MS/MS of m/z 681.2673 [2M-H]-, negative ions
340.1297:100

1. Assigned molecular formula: C18H19N3O4
2. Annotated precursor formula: C36H37N6O8-
3. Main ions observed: 340.1297 C18H18N3O4-
4. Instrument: Bruker timsTOF Pro 2
5. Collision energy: 20 eV
6. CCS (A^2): 261.2
